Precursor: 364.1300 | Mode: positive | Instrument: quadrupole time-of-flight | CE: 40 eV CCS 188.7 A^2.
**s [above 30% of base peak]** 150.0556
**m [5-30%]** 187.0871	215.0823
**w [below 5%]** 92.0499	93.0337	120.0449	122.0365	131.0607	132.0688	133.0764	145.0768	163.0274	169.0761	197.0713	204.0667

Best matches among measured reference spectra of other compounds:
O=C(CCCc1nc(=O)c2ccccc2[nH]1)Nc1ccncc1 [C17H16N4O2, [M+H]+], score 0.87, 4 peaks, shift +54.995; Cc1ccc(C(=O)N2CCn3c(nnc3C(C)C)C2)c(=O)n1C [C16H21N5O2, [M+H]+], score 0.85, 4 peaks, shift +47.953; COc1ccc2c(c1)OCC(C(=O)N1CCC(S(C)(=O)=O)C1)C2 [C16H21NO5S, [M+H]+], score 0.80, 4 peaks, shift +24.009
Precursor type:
[M+H]+
Monoisotopic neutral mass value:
363.1219
Molecular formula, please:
C20H17N3O4
Give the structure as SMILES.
O=C(Nc1cccc2[nH]ccc12)C1CC(=O)N(c2ccc3c(c2)OCO3)C1
